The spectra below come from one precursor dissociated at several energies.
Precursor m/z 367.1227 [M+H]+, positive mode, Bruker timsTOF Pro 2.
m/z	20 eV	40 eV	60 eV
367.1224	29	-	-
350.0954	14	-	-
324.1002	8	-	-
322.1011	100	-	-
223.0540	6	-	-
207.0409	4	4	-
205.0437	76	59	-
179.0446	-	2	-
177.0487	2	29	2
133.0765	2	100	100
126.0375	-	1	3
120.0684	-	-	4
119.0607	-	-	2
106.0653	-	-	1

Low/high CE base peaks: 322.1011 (C18H16N3OS+) / 133.0765 (C8H9N2+).
- Peak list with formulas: 350.0954 C19H16N3O2S+; 322.1011 C18H16N3OS+; 205.0437 C10H9N2OS+; 177.0487 C9H9N2S+; 133.0765 C8H9N2+
- Which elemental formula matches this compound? C19H18N4O2S
- Structure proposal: Cc1ccc(-c2nc(C(=O)N3c4ccccc4CC3C(N)=O)cs2)n1C
